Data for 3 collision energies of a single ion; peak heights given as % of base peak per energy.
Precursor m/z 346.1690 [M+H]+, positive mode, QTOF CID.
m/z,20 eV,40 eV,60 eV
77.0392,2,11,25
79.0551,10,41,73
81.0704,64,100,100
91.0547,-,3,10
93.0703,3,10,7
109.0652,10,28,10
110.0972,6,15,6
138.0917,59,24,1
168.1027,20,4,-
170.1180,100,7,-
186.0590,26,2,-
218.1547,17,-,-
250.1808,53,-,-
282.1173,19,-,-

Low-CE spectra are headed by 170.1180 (C9H16NO2+); high-CE spectra are headed by 81.0704 (C6H9+).
FORMULA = C16H27NO5S
SMILES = COC(=O)C1CC12CCN(S(=O)(=O)CC(OC)C1CCC1)CC2
NAME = methyl 6-(2-cyclobutyl-2-methoxyethanesulfonyl)-6-azaspiro[2.5]octane-1-carboxylate
